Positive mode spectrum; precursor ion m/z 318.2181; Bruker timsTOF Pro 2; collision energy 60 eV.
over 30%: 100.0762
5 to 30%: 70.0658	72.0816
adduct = [M+H]+
precursor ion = C18H28N3O2+
formula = C18H27N3O2
rdbe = 7
groups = amide; tertiary amine; benzene ring; piperazine; morpholine
smiles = O=C(CN1CCOCC1)N1CCN(CCc2ccccc2)CC1
